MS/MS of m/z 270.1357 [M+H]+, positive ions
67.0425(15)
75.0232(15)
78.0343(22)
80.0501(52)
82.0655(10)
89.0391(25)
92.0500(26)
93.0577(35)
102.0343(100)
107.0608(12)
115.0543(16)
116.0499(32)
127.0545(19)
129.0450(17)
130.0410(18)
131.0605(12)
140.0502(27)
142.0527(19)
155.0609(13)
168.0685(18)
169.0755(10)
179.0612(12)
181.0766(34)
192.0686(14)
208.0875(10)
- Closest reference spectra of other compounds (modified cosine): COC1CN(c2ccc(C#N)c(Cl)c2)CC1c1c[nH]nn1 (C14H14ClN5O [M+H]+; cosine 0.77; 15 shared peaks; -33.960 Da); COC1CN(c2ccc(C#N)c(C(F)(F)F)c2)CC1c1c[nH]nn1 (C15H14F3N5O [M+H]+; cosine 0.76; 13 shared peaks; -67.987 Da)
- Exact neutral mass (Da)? 269.1277
- State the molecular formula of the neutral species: C14H15N5O
- Groups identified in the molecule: methoxy; aniline nitrogen; nitrile; benzene ring; pyrrolidine
- What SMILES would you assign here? COC1CN(c2ccc(C#N)cc2)CC1c1c[nH]nn1
- MS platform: Bruker timsTOF Pro 2
- Which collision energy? 60 eV
